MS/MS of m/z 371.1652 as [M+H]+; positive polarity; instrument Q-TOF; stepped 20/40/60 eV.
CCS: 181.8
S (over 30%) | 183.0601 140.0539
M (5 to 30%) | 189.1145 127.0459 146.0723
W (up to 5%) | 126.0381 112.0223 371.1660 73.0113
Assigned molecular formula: C18H22N6OS
Write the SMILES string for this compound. Cc1cnc(C(C)CNC(=O)N2CCN(c3ccc(C#N)cn3)CC2)s1
